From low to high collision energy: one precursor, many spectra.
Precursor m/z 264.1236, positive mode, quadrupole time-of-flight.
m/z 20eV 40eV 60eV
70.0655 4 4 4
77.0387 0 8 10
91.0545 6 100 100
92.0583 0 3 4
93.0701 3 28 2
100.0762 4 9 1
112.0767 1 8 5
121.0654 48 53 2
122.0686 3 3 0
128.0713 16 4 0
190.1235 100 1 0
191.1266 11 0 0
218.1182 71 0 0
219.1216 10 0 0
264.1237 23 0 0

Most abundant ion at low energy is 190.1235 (C12H16NO+); at high energy it is 91.0545 (C7H7+).
{"adduct": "[M+H]+", "fragments": "218.1182 C13H16NO2+; 190.1235 C12H16NO+; 128.0713 C6H10NO2+; 121.0654 C8H9O+; 93.0701 C7H9+; 91.0545 C7H7+", "formula": "C14H17NO4", "name": "(2R)-1-[2-(4-methylphenoxy)acetyl]pyrrolidine-2-carboxylic acid", "smiles": "Cc1ccc(OCC(=O)N2CCCC2C(=O)O)cc1"}
